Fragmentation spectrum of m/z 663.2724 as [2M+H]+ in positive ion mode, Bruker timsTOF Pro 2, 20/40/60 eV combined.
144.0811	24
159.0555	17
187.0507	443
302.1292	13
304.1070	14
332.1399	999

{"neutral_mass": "331.1321", "formula": "C20H17N3O2", "precursor_ion": "C40H35N6O4+", "smiles": "Cc1nnc(-c2cccc(C(=O)N3CC4(CC4)c4ccccc43)c2)o1"}
